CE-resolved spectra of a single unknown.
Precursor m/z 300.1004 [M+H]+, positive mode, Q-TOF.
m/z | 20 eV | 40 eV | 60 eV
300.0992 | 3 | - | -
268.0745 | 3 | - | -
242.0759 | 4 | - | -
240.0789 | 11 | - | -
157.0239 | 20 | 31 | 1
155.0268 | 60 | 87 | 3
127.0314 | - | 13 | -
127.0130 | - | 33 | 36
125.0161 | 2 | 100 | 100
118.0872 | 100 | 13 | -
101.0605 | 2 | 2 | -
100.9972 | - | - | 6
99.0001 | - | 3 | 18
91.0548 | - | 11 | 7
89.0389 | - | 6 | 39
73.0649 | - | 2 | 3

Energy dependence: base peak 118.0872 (C5H12NO2+) at low CE -> 125.0161 (C7H6Cl+) at high CE.
Major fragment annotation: 240.0789 C12H15ClNO2+, 155.0268 C8H8ClO+, 127.0314 C7H8Cl+, 125.0161 C7H6Cl+, 118.0872 C5H12NO2+, 99.0001 C5H4Cl+, 91.0548 C7H7+, 89.0389 C7H5+
Identify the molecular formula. C14H18ClNO4
Inferred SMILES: COC(=O)C(C)(C)NC(=O)Cc1cc(Cl)ccc1OC
Name: methyl 2-[2-(5-chloro-2-methoxyphenyl)acetamido]-2-methylpropanoate
